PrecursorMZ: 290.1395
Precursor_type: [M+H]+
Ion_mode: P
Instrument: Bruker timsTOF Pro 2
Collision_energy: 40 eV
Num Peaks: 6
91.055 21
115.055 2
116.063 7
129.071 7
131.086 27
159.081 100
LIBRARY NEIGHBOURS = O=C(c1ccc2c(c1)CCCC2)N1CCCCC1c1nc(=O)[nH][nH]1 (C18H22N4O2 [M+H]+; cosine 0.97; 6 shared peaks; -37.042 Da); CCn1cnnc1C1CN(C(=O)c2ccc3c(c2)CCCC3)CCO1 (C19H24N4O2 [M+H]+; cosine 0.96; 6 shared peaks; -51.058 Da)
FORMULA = C16H19NO4
FRAGMENTS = 159.081 C11H11O+, 131.086 C10H11+, 129.071 C10H9+, 116.063 C9H8+, 91.055 C7H7+
SMILES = O=C(O)C1COCCN1C(=O)c1ccc2c(c1)CCCC2
